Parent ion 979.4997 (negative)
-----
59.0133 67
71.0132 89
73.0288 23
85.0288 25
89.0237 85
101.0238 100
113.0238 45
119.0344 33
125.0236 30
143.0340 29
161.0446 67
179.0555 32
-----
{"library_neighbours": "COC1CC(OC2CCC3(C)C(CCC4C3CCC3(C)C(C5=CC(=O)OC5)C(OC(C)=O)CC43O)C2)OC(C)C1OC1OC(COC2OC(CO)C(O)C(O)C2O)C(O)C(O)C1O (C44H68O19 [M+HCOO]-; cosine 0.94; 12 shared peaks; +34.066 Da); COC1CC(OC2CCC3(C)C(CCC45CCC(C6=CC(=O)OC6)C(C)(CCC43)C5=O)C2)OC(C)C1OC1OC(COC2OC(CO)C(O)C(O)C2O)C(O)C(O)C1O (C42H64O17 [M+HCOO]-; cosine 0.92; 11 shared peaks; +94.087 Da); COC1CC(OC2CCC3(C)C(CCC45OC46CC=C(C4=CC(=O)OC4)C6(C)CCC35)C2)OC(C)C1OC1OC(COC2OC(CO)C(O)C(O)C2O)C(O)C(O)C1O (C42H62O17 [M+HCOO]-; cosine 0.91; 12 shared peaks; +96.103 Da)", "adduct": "[M+Cl]-", "formula": "C48H80O18", "name": "Nepasaikosaponin k", "smiles": "CC1OC(OC2C(COC3OC(CO)C(O)C(O)C3O)OC(OC3CCC4(C)C(CCC5(C)C4CC=C4C6CC(C)(C)CCC6(CO)C(O)CC45C)C3(C)CO)C(O)C2O)C(O)C(O)C1O", "instrument": "Orbitrap ID-X", "collision_energy": "NCE 45%"}
